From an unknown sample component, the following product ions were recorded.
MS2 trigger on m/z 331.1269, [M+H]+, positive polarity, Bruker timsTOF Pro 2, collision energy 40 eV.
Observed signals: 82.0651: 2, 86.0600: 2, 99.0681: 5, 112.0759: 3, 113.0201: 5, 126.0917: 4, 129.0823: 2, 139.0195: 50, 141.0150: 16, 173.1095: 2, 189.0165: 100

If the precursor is [M+H]+, then M = 331.1269 - 1.0073 = 330.1196 Da.
Accurate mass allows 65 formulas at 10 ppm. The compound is C15H17F3N2O3 (+1.5 ppm, 7 rings plus double bonds).
Annotated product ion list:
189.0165 C8H4F3O2+, loss of C7H14N2O
141.0150 C7H3F2O+, loss of C8H15FN2O2
139.0195 C7H4FO2+, loss of C8H14F2N2O
113.0201 C6H3F2+, loss of C9H15FN2O3
99.0681 C5H9NO+, loss of C10H9F3NO2
Which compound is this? (4aS,7aR)-6-[2-(difluoromethoxy)-4-fluorobenzoyl]-4-methyl-octahydropyrrolo[3,4-b][1,4]oxazine, C15H17F3N2O3, SMILES C12CN(C(=O)c3ccc(F)cc3OC(F)F)CC1N(C)CCO2.
